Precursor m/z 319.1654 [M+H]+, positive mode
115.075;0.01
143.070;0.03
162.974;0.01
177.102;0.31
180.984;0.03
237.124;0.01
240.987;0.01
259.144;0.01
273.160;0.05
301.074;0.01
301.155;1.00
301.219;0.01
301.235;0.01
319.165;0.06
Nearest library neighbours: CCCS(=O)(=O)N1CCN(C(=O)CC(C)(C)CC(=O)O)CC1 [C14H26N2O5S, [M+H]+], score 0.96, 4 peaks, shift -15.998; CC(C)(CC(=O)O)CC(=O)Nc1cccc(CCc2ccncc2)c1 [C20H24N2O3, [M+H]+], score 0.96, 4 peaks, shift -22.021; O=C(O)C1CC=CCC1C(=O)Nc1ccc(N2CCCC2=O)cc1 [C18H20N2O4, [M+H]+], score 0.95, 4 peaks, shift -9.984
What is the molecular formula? C17H22N2O4
So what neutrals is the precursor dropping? H2O (water) to 301.155; CH2O2 (formic acid (or H2O + CO)) to 273.160
Compound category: Organoheterocyclic compounds / Indoles and derivatives
List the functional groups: carboxylic acid, amide, benzene ring
Translate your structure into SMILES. CC(=O)N1CCc2cc(NC(=O)CC(C)(C)CC(=O)O)ccc21
Instrument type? Orbitrap ID-X
Collision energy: 20% (normalized)
